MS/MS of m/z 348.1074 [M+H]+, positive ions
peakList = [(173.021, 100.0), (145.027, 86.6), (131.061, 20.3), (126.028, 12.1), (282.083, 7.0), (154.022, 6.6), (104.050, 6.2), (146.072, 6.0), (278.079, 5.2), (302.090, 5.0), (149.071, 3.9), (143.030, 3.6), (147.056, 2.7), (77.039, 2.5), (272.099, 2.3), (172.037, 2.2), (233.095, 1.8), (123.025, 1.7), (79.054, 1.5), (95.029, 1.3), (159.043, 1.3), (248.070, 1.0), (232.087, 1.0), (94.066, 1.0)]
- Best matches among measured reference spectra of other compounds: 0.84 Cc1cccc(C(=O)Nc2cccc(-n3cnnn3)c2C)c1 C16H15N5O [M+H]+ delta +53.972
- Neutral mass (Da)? 347.0994
- Which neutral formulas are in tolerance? C13H22ClN5S2 (-1.1 ppm), C16H12F3N5O (+2.1 ppm), C15H17ClF3N3O (-3.2 ppm), C10H14F5N5O3 (-4.5 ppm), C11H21ClF2N3O3P (+6.9 ppm); 80 CHNOPSFCl formulas within 10 ppm
- Proposed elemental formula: C16H12F3N5O
- Top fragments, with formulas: 278.079 C15H11F3NO+; 173.021 C8H4F3O+; 145.027 C7H4F3+; 104.050 C7H6N+
- Predicted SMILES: Cc1ccc(-n2cnnn2)cc1NC(=O)c1ccc(C(F)(F)F)cc1
- Instrument: Bruker timsTOF Pro 2
- Energy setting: 40 eV
- Collision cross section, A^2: 189.1
